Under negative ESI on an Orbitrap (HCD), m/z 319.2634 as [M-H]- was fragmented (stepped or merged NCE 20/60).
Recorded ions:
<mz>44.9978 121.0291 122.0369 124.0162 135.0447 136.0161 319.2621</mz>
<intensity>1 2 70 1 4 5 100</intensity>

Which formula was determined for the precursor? C21H35O2-
Looking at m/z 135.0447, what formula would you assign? C8H7O2-
m/z 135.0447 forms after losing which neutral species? C13H28
Candidate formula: C21H36O2
Biosynthetic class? Polyketides; Aromatic polyketides
Annotated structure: CCCCCCCCCCCCCCCc1cccc(O)c1O
Which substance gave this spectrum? 3-Pentadecylcatechol
Natural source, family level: Anacardiaceae
